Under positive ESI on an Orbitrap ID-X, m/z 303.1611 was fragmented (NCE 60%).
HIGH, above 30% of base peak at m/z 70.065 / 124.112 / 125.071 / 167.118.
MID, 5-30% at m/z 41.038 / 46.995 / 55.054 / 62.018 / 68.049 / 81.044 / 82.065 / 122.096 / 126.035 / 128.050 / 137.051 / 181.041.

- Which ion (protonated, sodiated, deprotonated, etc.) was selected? [M+H]+
- Exact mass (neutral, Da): 302.1543
- What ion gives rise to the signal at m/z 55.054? C4H7+
- Molecular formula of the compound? C16H19FN4O
- Count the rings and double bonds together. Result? 9
- functional_groups: amide, tertiary amine, pyridine, pyrrolidine, imidazole, aryl fluoride
- SMILES: CC1CN(C2CC2)CC1NC(=O)c1ncc2c(F)cccn12
